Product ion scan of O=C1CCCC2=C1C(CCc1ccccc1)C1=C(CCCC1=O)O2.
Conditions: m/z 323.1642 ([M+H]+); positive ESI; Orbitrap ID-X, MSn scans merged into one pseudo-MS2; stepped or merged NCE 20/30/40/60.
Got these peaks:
{"mz": [55.018,91.054,105.070,115.054,117.070,129.070,131.085,141.070,145.065,155.085,175.075,201.091,217.086,219.102,245.117,323.164], "ab": [9,12,8,7,4,4,8,10,6,3,6,70,40,100,11,16], "assignment": ["C3H3O+","C7H7+","C8H9+","C9H7+","C9H9+","C10H9+","C10H11+","C11H9+","C10H9O+","C12H11+","C11H11O2+","C13H13O2+","C13H13O3+","C13H15O3+","C15H17O3+","C21H23O3+"]}
